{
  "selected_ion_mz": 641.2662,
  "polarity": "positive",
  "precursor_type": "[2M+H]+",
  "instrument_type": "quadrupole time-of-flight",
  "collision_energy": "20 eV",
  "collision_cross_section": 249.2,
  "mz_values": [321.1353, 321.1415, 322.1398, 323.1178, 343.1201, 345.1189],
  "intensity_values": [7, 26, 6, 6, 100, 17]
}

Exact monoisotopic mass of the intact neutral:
320.1307
What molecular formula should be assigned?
C15H20N4O2S
